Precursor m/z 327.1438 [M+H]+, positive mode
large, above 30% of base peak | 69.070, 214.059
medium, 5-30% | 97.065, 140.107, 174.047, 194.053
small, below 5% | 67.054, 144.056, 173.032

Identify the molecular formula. C15H17F3N4O. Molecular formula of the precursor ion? C15H18F3N4O+. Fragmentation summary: 214.059 C9H7F3N3+; 174.047 C9H5FN3+; 140.107 C8H14NO+; 97.065 C6H9O+; 69.070 C5H9+. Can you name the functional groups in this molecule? amide, nitrile, pyridine, trifluoromethyl. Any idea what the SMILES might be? N#Cc1ccc(C(F)(F)F)nc1NCCNC(=O)C1CCCC1. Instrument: Bruker timsTOF Pro 2. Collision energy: 40 eV. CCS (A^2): 172.4.
